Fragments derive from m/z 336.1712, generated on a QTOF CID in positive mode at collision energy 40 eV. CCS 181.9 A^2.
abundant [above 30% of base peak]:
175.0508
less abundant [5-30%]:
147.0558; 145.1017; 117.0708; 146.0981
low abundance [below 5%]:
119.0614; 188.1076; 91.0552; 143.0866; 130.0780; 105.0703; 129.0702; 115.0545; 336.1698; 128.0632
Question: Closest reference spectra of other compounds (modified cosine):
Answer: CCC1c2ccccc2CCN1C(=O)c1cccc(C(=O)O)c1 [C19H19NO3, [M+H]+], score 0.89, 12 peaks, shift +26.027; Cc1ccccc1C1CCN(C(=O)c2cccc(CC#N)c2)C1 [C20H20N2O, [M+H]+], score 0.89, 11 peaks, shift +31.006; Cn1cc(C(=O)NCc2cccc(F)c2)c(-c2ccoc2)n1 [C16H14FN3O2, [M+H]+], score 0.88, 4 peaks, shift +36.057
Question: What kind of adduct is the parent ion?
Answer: [M+H]+
Question: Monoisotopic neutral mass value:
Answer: 335.1634
Question: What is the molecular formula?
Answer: C20H21N3O2
Question: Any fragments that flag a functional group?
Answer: 91.0552 = benzyl/tropylium
Question: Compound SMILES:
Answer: CC1CN(C(=O)c2ccc3c(c2)[nH]c(=O)n3C)CCc2ccccc21
